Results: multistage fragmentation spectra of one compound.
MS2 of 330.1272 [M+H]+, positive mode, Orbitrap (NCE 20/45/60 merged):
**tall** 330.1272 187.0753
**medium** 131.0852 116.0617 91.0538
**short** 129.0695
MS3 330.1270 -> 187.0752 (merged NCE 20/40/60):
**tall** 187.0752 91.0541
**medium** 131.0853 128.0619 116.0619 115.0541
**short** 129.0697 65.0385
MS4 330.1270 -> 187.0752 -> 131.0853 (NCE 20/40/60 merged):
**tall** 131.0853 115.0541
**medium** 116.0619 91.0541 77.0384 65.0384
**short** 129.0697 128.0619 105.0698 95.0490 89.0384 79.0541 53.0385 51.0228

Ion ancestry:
C17H20N3O2S+ -(C5H9N3S)-> C12H11O2+ -(C2O2)-> C10H11+
1. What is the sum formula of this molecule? C17H19N3O2S
2. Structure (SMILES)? CCCc1nnc(NC(=O)c2oc3cc(C)c(C)cc3c2C)s1
